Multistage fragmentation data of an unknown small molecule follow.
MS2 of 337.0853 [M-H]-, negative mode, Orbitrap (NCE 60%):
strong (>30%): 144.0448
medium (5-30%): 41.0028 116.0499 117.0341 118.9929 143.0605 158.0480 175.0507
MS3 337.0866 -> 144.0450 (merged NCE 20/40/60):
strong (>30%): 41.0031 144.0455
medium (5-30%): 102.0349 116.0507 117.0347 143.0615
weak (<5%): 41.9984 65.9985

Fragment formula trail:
C15H17N2O5S- -(C6H11NO4S)-> C9H6NO-
Q: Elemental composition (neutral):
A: C15H18N2O5S
Q: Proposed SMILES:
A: COC(=O)C(NS(=O)(=O)c1cnc(-c2ccccc2)o1)C(C)C
Q: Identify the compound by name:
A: methyl (2S)-3-methyl-2-(2-phenyl-1,3-oxazole-5-sulfonamido)butanoate
